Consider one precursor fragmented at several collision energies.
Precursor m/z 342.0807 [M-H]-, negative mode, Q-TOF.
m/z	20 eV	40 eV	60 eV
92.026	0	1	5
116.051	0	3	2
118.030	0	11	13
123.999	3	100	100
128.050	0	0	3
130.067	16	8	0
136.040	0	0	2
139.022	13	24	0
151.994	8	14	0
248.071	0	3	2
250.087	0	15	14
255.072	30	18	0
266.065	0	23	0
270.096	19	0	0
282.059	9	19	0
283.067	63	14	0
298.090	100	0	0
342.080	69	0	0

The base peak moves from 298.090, C17H16NO2S-, at the lowest energy to 123.999, C6H4OS-, at the highest.
- Annotate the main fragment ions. 298.090 C17H16NO2S-; 283.067 C16H13NO2S-; 282.059 C16H12NO2S-; 270.096 C16H16NOS-; 266.065 C16H12NOS-; 250.087 C16H12NO2-; 151.994 C7H4O2S-; 139.022 C7H7OS-
- Neutral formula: C18H17NO4S
- Molecular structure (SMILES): CS(=O)c1ccc(C(=O)N2Cc3ccccc3CC2C(=O)O)cc1
- Compound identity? 2-(4-methanesulfinylbenzoyl)-1,2,3,4-tetrahydroisoquinoline-3-carboxylic acid
